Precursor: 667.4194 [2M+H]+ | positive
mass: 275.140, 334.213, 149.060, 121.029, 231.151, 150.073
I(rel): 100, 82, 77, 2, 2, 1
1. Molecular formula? C18H27N3O3
2. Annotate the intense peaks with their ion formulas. 334.213 C18H28N3O3+, 275.140 C15H19N2O3+, 149.060 C9H9O2+
3. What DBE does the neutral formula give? 7
4. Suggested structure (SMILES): CCOc1ccc(C(=O)N2CCC(NC(=O)N(C)CC)CC2)cc1
5. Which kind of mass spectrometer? Bruker timsTOF Pro 2
6. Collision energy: 40 eV
7. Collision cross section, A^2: 268.5
